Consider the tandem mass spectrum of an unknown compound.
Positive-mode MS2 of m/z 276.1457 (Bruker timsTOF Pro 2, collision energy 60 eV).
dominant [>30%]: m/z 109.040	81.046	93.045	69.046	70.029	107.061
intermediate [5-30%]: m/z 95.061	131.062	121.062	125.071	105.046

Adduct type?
[M+H]+
What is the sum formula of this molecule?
C13H17N5O2
Structure, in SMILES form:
COc1ccnc(N2CCOC(Cn3cccn3)C2)n1
